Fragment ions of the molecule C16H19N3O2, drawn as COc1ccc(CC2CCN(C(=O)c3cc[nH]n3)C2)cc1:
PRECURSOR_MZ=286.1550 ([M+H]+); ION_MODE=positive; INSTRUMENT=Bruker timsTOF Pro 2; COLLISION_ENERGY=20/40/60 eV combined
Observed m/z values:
77.0388:26 91.0549:50 95.0247:999 121.0656:283 147.0808:37 160.0891:24 175.1122:95 192.1388:194 286.1550:817
